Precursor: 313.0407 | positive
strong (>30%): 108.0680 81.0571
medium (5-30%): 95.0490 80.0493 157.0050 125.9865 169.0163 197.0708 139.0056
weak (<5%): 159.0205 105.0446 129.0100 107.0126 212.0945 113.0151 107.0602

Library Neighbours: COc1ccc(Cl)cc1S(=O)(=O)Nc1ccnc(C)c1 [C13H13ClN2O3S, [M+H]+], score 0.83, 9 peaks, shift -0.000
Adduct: [M+H]+
Candidate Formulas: C13H13ClN2O3S (-0.4 ppm), C7H12ClF3N2O6 (-0.6 ppm), C10H16O7S2 (-1.0 ppm), C9H14FN2O5PS (-3.5 ppm), C16H6F2N2O3 (-3.9 ppm); 49 CHNOPSFCl formulas within 5 ppm
Formula: C13H13ClN2O3S
Smiles: COc1cc(S(=O)(=O)Nc2cccc(C)n2)ccc1Cl
Instrument: Orbitrap ID-X
Collision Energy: NCE 60%
